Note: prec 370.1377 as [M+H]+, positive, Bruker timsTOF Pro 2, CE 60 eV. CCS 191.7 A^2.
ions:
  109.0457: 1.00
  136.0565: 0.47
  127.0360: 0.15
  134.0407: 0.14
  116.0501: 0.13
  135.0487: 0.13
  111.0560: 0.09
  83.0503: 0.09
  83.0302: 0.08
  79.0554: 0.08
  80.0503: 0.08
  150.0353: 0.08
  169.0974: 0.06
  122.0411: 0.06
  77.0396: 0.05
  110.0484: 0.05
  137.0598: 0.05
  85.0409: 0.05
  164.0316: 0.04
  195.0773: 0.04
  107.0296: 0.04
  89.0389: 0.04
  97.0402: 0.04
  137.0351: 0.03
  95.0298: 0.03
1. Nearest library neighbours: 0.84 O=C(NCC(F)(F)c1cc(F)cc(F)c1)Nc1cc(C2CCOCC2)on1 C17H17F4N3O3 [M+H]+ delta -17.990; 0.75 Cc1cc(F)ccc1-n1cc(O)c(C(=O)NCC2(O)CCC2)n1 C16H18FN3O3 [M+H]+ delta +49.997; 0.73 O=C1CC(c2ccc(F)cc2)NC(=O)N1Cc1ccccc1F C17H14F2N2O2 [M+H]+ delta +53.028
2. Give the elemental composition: C17H18F3N3O3
3. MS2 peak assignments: 195.0773 C9H11N2O3+, 169.0974 C8H13N2O2+, 137.0351 C6H5N2O2+, 107.0296 C7H4F+, 97.0402 C4H5N2O+, 85.0409 C3H5N2O+, 83.0503 C5H7O+
4. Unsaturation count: 9
5. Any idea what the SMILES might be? O=C(NCC(F)(F)c1cccc(F)c1)Nc1cc(C2CCOCC2)on1
